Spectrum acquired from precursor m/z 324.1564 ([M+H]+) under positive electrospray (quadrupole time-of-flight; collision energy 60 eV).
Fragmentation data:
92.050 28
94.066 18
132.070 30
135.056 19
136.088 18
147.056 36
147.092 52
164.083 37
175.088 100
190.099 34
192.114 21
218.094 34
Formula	C15H21N3O5
Rdbe	7
Smiles	O(C(=O)N1CCC(c2nc(C)c(C(=O)O)[nH]2)CC1)C1CCOC1
